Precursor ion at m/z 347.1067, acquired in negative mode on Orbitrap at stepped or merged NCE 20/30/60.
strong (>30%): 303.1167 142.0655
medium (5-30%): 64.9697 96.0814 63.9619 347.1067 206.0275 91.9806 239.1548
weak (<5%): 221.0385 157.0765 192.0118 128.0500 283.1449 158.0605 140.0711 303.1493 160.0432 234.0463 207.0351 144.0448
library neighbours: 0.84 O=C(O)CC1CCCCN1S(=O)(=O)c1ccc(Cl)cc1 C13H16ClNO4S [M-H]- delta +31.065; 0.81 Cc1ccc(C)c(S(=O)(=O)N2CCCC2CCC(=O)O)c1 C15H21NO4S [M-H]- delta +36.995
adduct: [M-H]-
candidate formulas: C17H20N2O4S (-1.2 ppm), C9H22ClFN6O3S (-2.0 ppm), C12H20F4N2O3S (+2.6 ppm), C14H21FN2O5S (-4.4 ppm); 48 CHNOPSFCl formulas within 5 ppm
formula: C17H20N2O4S
fragments: 303.1167 C16H19N2O2S-; 142.0655 C10H8N-; 96.0814 C6H10N-; 64.9697 HO2S-; 63.9619 O2S-
smiles: CCC1C(C(=O)O)CCN1S(=O)(=O)c1c(C)ccc2cccnc12
name: 2-ethyl-1-[(7-methylquinolin-8-yl)sulfonyl]pyrrolidine-3-carboxylic acid
